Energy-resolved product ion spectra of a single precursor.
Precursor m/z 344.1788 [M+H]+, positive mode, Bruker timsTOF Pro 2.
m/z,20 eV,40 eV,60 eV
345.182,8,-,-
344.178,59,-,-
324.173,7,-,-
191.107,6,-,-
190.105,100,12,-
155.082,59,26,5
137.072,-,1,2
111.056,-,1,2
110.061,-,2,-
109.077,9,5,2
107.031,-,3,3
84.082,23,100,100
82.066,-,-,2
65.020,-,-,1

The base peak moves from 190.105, C9H14F2NO+, at the lowest energy to 84.082, C5H10N+, at the highest.
Annotate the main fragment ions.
190.105 C9H14F2NO+; 84.082 C5H10N+
What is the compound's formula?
C16H23F2N3O3
SMILES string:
CC(F)(F)CC(=O)N1CCCCC1c1nnc(C2CCOCC2)o1
